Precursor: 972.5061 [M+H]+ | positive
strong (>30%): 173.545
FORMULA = C20H4Cl4I4O5
PRECURSOR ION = C20H5Cl4I4O5+
INSTRUMENT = Orbitrap ID-X
COLLISION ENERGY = merged NCE 20/45/60
